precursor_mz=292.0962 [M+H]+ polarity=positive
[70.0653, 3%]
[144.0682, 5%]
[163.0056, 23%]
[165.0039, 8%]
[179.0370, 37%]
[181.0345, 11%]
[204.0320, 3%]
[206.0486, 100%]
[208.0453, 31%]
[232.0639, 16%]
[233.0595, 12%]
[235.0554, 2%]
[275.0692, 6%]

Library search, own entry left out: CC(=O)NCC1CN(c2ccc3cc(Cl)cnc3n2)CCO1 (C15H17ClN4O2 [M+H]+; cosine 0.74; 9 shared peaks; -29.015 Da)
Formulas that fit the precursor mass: C13H14ClN5O (+0.8 ppm), C8H19FNO7P (+2.1 ppm), C7H19Cl2N5O3 (+8.3 ppm); 41 CHNOPSFCl formulas within 10 ppm
Which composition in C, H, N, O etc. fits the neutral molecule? C13H14ClN5O
Candidate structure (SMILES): NC(=O)N1CCN(c2cnc3cc(Cl)ccc3n2)CC1
MS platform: Bruker timsTOF Pro 2
Energy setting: 40 eV
CCS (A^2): 162.4
